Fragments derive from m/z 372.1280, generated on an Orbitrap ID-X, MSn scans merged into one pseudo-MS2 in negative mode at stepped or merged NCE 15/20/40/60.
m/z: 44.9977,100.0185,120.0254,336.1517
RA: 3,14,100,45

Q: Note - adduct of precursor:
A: [M+Cl]-
Q: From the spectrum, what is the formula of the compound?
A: C20H20FN3O
Q: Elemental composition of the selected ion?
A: C20H20ClFN3O-
Q: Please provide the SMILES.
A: c1c(C#N)ccc(C(=O)Nc2ccc(N3CCCCC3C)cc2)c1F
